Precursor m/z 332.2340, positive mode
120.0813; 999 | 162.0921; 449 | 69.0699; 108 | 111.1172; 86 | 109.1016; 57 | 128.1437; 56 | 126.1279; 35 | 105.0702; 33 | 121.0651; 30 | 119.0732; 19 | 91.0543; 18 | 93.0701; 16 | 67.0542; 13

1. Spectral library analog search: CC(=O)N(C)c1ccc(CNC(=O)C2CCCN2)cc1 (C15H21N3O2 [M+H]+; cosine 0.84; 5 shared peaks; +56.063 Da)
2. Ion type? [M+H]+
3. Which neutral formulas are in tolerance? C19H29N3O2 (+2.3 ppm), C12H26FN9O (+6.9 ppm), C16H30F5N (-9.4 ppm); 14 CHNOPSFCl formulas within 10 ppm
4. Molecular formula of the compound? C19H29N3O2
5. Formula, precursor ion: C19H30N3O2+
6. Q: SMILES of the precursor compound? CC(=O)NCc1cccc(CNC(=O)NCC2CCC(C)CC2)c1
7. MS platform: Bruker timsTOF Pro 2
8. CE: 40 eV
9. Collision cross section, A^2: 181.4
